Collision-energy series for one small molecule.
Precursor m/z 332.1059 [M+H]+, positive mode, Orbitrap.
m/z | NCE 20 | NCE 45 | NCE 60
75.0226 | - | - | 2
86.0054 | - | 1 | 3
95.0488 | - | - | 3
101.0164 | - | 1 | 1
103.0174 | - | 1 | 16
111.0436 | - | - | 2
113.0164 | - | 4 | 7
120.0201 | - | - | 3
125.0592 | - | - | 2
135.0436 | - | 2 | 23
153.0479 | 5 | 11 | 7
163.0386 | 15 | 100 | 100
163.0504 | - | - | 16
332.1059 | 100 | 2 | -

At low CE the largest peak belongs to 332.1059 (C16H18N3O3S+); by high CE, 163.0386 (C9H7O3+) is largest.
Q: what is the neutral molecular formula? C16H17N3O3S
Deduced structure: c1(C(=O)NC2CCN(c3nccs3)C2)ccc(C(=O)OC)cc1
